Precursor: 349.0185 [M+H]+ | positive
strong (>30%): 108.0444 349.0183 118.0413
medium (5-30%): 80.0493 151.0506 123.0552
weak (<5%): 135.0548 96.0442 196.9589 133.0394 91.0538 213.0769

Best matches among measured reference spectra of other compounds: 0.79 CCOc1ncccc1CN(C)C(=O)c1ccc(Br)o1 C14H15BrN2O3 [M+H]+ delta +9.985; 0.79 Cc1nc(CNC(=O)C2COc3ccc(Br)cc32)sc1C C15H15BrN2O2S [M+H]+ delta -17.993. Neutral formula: C15H13BrN2O3. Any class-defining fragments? 91.0538 = benzyl/tropylium. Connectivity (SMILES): O=C(NCc1ccc(O)nc1)C1Cc2cc(Br)ccc2O1. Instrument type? Bruker timsTOF Pro 2. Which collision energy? stepped 20/40/60 eV. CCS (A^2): 165.8.
